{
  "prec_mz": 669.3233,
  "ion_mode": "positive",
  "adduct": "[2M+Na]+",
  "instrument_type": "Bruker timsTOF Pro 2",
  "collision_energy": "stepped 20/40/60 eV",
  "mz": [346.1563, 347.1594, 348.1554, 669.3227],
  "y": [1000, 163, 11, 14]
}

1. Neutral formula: C16H25N3O2S
2. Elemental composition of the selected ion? C32H50N6NaO4S2+
3. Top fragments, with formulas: 346.1563 C16H25N3NaO2S+
